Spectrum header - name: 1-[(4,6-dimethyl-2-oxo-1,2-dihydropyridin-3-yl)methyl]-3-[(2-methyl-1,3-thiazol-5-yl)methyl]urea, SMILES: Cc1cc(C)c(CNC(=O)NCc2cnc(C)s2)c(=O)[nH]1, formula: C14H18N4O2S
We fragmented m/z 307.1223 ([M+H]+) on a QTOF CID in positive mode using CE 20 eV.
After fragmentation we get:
129.0487 = 17 C5H9N2S+ / 136.0764 = 100 C8H10NO+ / 153.1030 = 5 C8H13N2O+
172.0543 = 2 C6H10N3OS+ / 179.0820 = 22 C9H11N2O2+ / 278.0951 = 3
